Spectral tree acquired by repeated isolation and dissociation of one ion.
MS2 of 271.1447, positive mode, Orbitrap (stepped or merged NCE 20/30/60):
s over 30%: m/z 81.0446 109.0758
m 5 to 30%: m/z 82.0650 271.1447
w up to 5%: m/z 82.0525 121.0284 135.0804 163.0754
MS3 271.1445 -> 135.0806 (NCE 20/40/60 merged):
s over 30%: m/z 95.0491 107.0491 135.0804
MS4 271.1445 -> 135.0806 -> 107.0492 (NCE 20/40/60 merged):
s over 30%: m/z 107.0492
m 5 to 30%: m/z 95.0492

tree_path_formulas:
C16H19N2O2+ -(C7H8N2O)-> C9H11O+ -(C2H4)-> C7H7O+
adduct	[M+H]+
formula	C16H18N2O2
smiles	O=C(c1ccc(OCCCc2cnc[nH]2)cc1)C1CC1
name	ciproxifan
